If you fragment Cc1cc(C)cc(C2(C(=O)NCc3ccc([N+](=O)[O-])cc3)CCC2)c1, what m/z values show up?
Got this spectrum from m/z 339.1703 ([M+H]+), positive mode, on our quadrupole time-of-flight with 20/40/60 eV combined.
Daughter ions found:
78.046[14] C6H6+
91.054[16] C7H7+
105.070[11] C8H9+
116.062[10] C9H8+
129.070[16] C10H9+
130.077[11] C10H10+
131.086[56] C10H11+
144.093[12] C11H12+
145.102[37] C11H13+
159.117[100] C12H15+
339.170[37] C20H23N2O3+
Ion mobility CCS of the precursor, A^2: 189.4
